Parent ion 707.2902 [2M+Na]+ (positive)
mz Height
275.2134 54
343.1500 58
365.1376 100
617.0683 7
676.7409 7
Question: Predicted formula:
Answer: C18H19FN4O2
Question: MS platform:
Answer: Bruker timsTOF Pro 2
Question: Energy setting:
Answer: 20 eV
Question: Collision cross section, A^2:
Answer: 244.6
